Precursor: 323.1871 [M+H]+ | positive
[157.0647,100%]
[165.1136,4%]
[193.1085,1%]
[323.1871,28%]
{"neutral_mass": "322.1794", "formula": "C19H22N4O", "rdbe": "11", "smiles": "Cn1cnnc1C1CCN(C(=O)c2ccc3c(c2)CCC=C3)CC1", "instrument": "Orbitrap ID-X", "collision_energy": "NCE 20"}
